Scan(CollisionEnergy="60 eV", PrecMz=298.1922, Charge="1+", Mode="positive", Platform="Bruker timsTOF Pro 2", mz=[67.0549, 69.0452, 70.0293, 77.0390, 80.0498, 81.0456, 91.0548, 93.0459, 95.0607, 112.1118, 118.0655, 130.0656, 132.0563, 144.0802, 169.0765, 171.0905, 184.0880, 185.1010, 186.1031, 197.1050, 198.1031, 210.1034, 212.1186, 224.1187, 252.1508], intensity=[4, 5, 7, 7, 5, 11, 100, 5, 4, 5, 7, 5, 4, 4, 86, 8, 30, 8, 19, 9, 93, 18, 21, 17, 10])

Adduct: [M+H]+
Formula: C18H23N3O
Smiles: C(c1ccccc1)c1nccc(N2CCCC(CCO)C2)n1
